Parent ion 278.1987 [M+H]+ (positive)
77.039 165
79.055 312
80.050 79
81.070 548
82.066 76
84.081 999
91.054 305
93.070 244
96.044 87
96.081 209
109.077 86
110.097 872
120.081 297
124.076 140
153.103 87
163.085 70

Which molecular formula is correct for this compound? C14H23N5O. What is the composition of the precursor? C14H24N5O+. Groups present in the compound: amide, primary amine, pyrrolidine. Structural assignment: CCc1c(C(=O)N2CC(N)C3(CCC3)C2)nnn1CC. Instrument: Bruker timsTOF Pro 2. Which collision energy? 40 eV.
